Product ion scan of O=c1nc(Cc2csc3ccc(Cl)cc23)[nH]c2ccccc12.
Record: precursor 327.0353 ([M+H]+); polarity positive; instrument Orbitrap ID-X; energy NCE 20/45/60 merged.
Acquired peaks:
large (>30%): 327.0352; 180.9872
medium (5-30%): 132.0441; 129.0444; 130.0285
small (<5%): 275.0406; 120.0441; 159.0551
